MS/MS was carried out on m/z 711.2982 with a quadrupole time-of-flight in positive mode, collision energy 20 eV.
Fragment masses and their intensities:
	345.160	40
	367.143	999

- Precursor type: [2M+Na]+
- Which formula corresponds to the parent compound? C19H21FN2O3
- Assign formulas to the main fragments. 367.143 C19H21FN2NaO3+
